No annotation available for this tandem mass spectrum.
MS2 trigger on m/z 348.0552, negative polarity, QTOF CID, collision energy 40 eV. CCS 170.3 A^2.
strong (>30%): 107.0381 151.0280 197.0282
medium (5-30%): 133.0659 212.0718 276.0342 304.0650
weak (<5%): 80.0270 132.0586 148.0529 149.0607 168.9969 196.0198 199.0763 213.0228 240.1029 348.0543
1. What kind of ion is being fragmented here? [M-H]-
2. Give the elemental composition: C16H15NO6S
3. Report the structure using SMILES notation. O=C(O)c1ccc(NS(=O)(=O)c2ccc3c(c2)CCCO3)cc1O
4. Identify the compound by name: 4-(3,4-dihydro-2H-1-benzopyran-6-sulfonamido)-2-hydroxybenzoic acid
